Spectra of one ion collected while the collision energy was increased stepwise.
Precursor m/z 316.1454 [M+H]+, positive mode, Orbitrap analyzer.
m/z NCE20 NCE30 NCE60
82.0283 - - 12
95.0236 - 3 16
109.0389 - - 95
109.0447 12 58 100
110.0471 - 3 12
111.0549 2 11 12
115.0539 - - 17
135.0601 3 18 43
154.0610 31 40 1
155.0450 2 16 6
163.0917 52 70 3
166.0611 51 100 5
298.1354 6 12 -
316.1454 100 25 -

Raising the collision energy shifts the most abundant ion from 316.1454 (C17H19FN3O2+) to 109.0447 (C7H6F+).
{"fragments": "298.1354 C17H17FN3O+, 166.0611 C7H8N3O2+, 163.0917 C11H12F+, 154.0610 C6H8N3O2+, 135.0601 C9H8F+, 115.0539 C9H7+, 111.0549 C5H7N2O+, 110.0471 C5H6N2O+", "formula": "C17H18FN3O2", "smiles": "COc1nccc(C(=O)N2CCCC2Cc2cccc(F)c2)n1"}
